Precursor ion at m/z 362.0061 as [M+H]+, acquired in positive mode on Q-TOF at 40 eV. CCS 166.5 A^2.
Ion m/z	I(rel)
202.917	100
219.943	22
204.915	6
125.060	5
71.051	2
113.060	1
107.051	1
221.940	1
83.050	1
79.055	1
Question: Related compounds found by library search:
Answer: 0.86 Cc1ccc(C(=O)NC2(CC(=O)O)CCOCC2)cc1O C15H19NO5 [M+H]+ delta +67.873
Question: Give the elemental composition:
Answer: C13H16BrNO4S
Question: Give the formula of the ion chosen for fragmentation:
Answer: C13H17BrNO4S+
Question: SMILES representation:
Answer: Cc1csc(C(=O)NC2(CC(=O)O)CCOCC2)c1Br
Question: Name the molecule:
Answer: 2-[4-(3-bromo-4-methylthiophene-2-amido)oxan-4-yl]acetic acid
